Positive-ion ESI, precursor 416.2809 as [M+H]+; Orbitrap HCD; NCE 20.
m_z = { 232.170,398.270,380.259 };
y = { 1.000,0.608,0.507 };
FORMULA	C25H37NO4
FRAGMENTS	398.270 C25H36NO3+, 380.259 C25H34NO2+, 232.170 C15H22NO+
GROUPS	phenol, alcohol, secondary amine, benzene ring
NAME	salmeterol
SMILES	OCc1cc(C(O)CNCCCCCCOCCCCc2ccccc2)ccc1O
